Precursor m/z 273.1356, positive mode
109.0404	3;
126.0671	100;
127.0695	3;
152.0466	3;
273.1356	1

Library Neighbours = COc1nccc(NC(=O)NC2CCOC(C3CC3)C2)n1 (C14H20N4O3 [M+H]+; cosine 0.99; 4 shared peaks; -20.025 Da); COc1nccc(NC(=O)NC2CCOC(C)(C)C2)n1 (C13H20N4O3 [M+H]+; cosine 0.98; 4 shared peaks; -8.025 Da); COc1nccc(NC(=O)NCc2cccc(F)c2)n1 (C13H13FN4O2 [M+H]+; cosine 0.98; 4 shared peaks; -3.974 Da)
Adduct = [M+H]+
Formula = C14H16N4O2
Smiles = c1(C(C)NC(=O)Nc2ccnc(OC)n2)ccccc1
Instrument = Bruker timsTOF Pro 2
Collision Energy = 20 eV
Ccs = 164.5
